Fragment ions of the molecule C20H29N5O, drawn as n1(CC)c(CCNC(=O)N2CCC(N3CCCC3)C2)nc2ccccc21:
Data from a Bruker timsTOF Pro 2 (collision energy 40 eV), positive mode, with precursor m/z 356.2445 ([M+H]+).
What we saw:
m/z 216.114 = 100 C12H14N3O+, 173.108 = 8 C11H13N2+, 141.139 = 7 C8H17N2+, 160.100 = 6 C10H12N2+, 132.069 = 5 C8H8N2+, 113.108 = 3 C6H13N2+, 188.083 = 3 C10H10N3O+
